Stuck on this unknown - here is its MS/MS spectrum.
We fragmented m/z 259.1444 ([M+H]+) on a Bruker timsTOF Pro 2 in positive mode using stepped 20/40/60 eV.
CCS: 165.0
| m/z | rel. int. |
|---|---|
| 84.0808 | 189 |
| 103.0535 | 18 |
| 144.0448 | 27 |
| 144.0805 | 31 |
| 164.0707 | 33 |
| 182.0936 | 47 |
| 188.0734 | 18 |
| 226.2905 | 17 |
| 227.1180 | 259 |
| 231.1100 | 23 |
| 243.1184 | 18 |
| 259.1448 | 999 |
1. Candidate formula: C15H18N2O2
2. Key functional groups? ester; methoxy; secondary amine; benzene ring; indole; piperidine
3. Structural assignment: COC(=O)c1ccc2[nH]cc(C3CCNCC3)c2c1
